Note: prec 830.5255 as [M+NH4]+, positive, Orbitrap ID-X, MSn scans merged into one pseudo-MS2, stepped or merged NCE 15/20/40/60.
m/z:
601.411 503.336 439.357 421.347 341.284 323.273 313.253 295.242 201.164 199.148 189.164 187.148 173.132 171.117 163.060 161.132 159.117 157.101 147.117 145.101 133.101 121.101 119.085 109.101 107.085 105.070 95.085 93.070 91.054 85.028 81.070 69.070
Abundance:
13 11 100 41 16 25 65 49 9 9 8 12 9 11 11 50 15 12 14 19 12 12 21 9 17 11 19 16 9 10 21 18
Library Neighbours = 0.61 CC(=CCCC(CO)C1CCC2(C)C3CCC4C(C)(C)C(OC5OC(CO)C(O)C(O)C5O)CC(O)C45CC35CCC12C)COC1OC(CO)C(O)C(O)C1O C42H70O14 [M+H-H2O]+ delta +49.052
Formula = C43H72O14
Diagnostic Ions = 69.070 = prenyl cation
Class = Lipids and lipid-like molecules > Steroids and steroid derivatives > Steroidal glycosides
Smiles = COC1C=C2C(CCC(OC3OC(CO)C(O)C(O)C3O)C2(C)C)C2(C)CCC3(C)C(C(C)C(O)C(C=C(C)C)OC4OC(CO)C(O)C(O)C4O)CCC3(C)C12
Name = Karaviloside V
Reported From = Momordica charantia
